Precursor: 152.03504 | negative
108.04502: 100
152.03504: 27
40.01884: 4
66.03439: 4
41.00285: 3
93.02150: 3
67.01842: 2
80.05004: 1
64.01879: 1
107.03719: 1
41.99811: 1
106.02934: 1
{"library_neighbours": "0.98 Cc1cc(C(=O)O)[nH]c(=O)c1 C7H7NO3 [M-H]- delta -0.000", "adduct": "[M-H]-", "neutral_mass": "153.0426", "formula": "C7H7NO3", "smiles": "Cc1cc[nH]c(=O)c1C(=O)O", "instrument": "Orbitrap ID-X", "collision_energy": "NCE 20/30/60 merged"}
